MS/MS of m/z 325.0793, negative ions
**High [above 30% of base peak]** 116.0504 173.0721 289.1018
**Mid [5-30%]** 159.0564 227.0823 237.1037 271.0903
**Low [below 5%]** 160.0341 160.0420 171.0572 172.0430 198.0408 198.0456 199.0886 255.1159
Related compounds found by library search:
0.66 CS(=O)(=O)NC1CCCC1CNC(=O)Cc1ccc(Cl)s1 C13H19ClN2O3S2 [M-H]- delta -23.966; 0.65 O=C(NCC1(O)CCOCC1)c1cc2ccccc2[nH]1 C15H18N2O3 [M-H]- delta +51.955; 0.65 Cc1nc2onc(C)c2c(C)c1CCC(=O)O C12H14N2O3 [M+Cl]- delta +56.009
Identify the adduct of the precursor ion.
[M+Cl]-
Theoretical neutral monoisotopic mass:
290.1089
Formula:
C15H18N2O2S
Which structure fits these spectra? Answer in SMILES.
O=C(NCC1(O)CCSCC1)c1cc2ccccc2[nH]1
Instrument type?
Bruker timsTOF Pro 2
Which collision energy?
40 eV
Collision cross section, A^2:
247.0
